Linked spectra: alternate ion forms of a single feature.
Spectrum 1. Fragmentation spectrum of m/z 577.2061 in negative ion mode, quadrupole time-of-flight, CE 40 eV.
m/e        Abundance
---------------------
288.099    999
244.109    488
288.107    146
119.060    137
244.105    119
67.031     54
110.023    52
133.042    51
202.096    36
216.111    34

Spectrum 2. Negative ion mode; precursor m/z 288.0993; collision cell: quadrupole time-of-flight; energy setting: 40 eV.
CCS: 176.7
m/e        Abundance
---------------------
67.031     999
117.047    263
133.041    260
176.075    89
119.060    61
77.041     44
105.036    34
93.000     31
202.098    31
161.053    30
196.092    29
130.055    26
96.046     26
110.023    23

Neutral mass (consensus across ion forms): 289.1067 from 577.2061 as [2M-H]-; 289.1066 from 288.0993 as [M-H]-
FORMULA: C14H15N3O4
FRAGMENTS: from the [M-H]- precursor, 176.075 C10H10NO2-, 133.041 C7H5N2O-, 117.047 C7H5N2-, 93.000 C5HO2-, 67.031 C3H3N2-
SMILES: O=C(O)c1cnn(C2CCCN(C(=O)c3ccco3)C2)c1
